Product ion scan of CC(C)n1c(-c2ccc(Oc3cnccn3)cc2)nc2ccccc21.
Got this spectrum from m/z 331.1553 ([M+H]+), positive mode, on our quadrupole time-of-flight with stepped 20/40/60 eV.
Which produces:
# abundant [over 30%]
331.1561, 289.1089, 261.1142
# less abundant [5 to 30%]
234.1029, 220.0875, 207.0917, 194.0842, 193.0766, 92.0496
# low abundance [up to 5%]
233.0952, 219.0815, 206.0845, 182.0847, 142.0531, 65.0387
